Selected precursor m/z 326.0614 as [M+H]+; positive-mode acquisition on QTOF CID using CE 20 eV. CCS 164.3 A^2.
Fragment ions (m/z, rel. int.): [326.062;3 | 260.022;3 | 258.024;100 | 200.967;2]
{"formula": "C12H16BrN5O", "fragments": "258.024 C9H13BrN3O+", "groups": "amide; pyrazole; aryl bromide", "smiles": "c1(C)c(Br)c(C(=O)N(C)CCn2cccn2)nn1C"}
